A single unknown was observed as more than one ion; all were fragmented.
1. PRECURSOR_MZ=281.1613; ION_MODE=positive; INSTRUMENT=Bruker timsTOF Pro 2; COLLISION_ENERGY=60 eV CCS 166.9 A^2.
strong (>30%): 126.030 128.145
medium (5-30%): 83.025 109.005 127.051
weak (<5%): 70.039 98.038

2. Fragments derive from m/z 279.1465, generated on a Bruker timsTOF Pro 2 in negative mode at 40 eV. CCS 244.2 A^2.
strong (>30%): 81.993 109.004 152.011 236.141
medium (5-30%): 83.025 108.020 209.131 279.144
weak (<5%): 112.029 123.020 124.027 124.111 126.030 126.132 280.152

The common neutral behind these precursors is 280.1540 from 281.1613 as [M+H]+; 280.1538 from 279.1465 as [M-H]-.
Best-fit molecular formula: C13H20N4O3
Give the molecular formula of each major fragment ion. from the [M-H]- precursor, 236.141 C12H18N3O2-; 152.011 C5H2N3O3-; 109.004 C4HN2O2-; 108.020 C4H2N3O-; 83.025 C3H3N2O-
Putative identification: 5-amino-6-[4-(propan-2-yl)piperidine-1-carbonyl]-1,2,3,4-tetrahydropyrimidine-2,4-dione
Top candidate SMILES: CC(C)C1CCN(C(=O)c2[nH]c(=O)[nH]c(=O)c2N)CC1
